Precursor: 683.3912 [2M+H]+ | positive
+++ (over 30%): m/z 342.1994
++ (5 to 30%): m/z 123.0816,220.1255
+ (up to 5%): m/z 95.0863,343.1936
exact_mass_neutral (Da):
341.1903
Formula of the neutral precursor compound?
C20H24FN3O
What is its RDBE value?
10
Which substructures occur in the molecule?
amide; benzene ring; piperidine; imidazole; aryl fluoride
Proposed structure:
O=C(C1C2CCCCC21)N1CCC(c2nc3c(F)cccc3[nH]2)CC1
Proper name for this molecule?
2-(1-{bicyclo[4.1.0]heptane-7-carbonyl}piperidin-4-yl)-4-fluoro-1H-1,3-benzodiazole
Which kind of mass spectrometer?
Bruker timsTOF Pro 2
CE:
20/40/60 eV combined
Collision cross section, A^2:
258.1
